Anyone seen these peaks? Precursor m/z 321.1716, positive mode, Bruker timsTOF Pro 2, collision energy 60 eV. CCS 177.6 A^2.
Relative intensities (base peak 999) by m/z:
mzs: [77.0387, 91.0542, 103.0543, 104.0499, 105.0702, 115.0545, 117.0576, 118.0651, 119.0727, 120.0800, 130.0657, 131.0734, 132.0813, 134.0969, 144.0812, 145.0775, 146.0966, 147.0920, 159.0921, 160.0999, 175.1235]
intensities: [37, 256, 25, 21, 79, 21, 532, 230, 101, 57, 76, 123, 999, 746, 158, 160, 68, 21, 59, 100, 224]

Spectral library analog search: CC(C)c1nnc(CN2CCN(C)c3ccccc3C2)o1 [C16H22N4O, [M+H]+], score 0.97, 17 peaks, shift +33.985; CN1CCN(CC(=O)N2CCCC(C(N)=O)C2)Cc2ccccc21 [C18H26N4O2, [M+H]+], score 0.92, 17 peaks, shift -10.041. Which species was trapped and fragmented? [M+H]+. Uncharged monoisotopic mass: 320.1637. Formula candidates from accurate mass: C13H25ClF4N2 (+0.3 ppm), C19H20N4O (+1.9 ppm), C19H28S2 (+3.4 ppm); 30 CHNOPSFCl formulas within 10 ppm. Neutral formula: C19H20N4O. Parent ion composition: C19H21N4O+. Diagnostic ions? 91.0542 = benzyl/tropylium. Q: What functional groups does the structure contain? tertiary amine, aniline nitrogen, benzene ring. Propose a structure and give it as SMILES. c1ccccc1-c1nnc(CN2CCN(C)c3ccccc3C2)o1. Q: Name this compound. 1-methyl-4-[(5-phenyl-1,3,4-oxadiazol-2-yl)methyl]-2,3,4,5-tetrahydro-1H-1,4-benzodiazepine.
